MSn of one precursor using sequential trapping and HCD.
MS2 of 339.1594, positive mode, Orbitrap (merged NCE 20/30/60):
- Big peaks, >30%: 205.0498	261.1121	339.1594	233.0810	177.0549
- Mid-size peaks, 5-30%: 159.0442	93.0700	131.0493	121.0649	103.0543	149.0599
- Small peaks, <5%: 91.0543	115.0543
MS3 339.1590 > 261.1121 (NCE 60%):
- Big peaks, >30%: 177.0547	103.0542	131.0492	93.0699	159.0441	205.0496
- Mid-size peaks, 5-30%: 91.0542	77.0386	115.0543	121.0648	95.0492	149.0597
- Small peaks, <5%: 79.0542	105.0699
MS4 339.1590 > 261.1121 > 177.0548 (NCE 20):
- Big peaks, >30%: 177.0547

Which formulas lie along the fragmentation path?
C21H23O4+ -(C6H6)-> C15H17O4+
ADDUCT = [M+H]+
FORMULA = C21H22O4
NAME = 3-benzyl-7,8-diethoxy-4-methyl-2H-chromen-2-one
SMILES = CCOc1ccc2c(C)c(Cc3ccccc3)c(=O)oc2c1OCC
